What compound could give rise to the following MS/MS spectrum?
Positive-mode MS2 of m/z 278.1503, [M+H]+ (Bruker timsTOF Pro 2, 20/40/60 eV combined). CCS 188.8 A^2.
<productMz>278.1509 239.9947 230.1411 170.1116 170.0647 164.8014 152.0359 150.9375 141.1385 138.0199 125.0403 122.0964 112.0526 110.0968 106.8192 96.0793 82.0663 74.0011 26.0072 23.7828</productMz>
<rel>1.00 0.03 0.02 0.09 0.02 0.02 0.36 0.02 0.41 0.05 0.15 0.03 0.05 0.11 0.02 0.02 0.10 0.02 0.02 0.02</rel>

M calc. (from [M+H]+): 278.1503 - 1.0073 = 277.1430 Da
Tolerance 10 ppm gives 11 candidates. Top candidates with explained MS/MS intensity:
C14H19N3O3 +1.4 ppm, 79%
C12H21F2N3S +2.2 ppm, 75%
C11H20FN3O4 -2.7 ppm, 79%
C12H16FN7 -7.6 ppm, 78%
Result: C14H19N3O3 (+1.4 ppm, RDBE 7). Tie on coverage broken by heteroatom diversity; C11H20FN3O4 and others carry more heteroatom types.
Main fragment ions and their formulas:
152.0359 C7H6NO3+, loss of C7H14N2
138.0199 C6H4NO3+, loss of C8H16N2
122.0964 C8H12N+, loss of C6H8N2O3
110.0968 C7H12N+, loss of C7H8N2O3
82.0663 C5H8N+, loss of C9H12N2O3
In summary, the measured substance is N1CCC2(NC(=O)c3c[nH]c(=O)cc3OC)CCCC12, of composition C14H19N3O3.
